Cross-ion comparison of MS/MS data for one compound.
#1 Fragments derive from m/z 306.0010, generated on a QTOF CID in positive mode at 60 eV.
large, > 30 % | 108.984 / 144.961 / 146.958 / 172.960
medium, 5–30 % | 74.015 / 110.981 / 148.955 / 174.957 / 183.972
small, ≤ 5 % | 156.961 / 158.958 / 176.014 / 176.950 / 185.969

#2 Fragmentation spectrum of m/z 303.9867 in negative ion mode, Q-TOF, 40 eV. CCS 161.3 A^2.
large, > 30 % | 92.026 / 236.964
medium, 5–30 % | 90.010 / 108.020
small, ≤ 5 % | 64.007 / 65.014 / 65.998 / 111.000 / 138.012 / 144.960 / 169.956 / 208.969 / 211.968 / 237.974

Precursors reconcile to 304.9937 from 306.0010 as [M+H]+; 304.9940 from 303.9867 as [M-H]-.
Based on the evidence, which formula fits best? C11H7Cl2F2N3O
Q: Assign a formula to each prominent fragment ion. from the [M+H]+ precursor, 144.961 C6H3Cl2+; 108.984 C6H2Cl+
Annotated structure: O=C(Nc1cnn(C(F)F)c1)c1cc(Cl)cc(Cl)c1
